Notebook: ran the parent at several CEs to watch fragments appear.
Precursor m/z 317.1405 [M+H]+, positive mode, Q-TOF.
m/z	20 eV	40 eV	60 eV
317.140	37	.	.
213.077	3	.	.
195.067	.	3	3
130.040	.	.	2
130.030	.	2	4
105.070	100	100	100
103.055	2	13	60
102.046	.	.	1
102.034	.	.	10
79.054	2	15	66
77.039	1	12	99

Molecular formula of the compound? C19H16N4O
Record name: 4-cyano-N-[1-(2-phenylethyl)-1H-pyrazol-5-yl]benzamide
What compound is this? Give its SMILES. c1cccc(CCn2nccc2NC(=O)c2ccc(C#N)cc2)c1
